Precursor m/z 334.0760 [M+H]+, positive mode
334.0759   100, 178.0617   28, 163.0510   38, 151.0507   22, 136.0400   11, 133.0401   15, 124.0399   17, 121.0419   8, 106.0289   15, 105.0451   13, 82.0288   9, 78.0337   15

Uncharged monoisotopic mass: 333.0680. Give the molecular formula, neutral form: C16H13ClFN3O2. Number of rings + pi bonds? 11. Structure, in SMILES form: Cc1noc2ncc(C(=O)NC(C)c3ccc(F)c(Cl)c3)cc12. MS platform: Bruker timsTOF Pro 2. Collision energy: 20/40/60 eV combined. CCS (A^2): 184.5.
